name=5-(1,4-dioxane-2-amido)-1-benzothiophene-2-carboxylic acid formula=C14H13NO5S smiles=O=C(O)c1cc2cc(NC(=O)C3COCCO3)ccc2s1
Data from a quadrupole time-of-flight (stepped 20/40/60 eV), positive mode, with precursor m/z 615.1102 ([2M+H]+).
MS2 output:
| m/z | rel. int. | ion |
|---|---|---|
| 87.0452 | 115 | C4H7O2+ |
| 194.0278 | 225 | C9H8NO2S+ |
| 308.0591 | 999 | C14H14NO5S+ |
